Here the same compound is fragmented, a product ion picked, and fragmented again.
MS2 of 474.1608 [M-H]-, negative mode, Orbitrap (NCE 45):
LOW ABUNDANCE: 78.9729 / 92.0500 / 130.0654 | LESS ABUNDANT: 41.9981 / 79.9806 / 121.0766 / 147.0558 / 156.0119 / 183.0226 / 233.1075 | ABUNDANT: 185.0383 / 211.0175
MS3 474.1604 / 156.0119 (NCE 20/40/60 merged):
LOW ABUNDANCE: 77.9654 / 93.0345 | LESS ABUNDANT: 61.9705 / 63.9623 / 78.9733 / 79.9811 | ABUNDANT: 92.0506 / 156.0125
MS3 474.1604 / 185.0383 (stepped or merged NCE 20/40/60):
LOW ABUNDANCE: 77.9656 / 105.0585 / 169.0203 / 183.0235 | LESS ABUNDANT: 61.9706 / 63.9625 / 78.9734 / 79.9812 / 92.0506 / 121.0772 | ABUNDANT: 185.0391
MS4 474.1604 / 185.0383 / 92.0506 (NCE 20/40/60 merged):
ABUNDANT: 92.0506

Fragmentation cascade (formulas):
C25H24N5O3S-, minus C19H18N4O gives C6H6NO2S-
C25H24N5O3S-, minus C18H15N3O gives C7H9N2O2S-
formula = C25H25N5O3S
smiles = c1cc(CNC(=O)NCc2cn(Cc3ccccc3)nc2-c2ccccc2)cc(S(N)(=O)=O)c1
